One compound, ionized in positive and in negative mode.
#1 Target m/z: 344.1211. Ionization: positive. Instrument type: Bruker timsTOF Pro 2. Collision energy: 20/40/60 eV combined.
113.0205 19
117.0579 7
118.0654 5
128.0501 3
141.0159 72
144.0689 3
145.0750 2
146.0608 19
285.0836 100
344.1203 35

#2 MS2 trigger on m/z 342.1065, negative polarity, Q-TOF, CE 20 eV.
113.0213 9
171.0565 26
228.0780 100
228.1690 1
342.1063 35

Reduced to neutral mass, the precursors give 343.1138 from 344.1211 as [M+H]+, 343.1138 from 342.1065 as [M-H]-.
Formula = C18H15F2N3O2
Fragments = from the [M+H]+ precursor, 285.0836 C16H11F2N2O+; 141.0159 C7H3F2O+; 118.0654 C8H8N+; 113.0205 C6H3F2+
Smiles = n1(CC(=O)NC)ccc2ccc(NC(=O)c3cccc(F)c3F)cc21
